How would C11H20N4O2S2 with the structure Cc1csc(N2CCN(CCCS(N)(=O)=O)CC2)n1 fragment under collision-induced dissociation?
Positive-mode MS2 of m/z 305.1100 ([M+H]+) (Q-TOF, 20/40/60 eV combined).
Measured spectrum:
strong (>30%): 141.0485 [C6H9N2S+] 305.1115 [C11H21N4O2S2+]
medium (5-30%): 122.0271 [C3H8NO2S+] 127.0333 [C5H7N2S+] 148.0439 [C5H10NO2S+] 165.0702 [C5H13N2O2S+] 167.0654 [C8H11N2S+]
weak (<5%): 114.0362 [C5H8NS+]
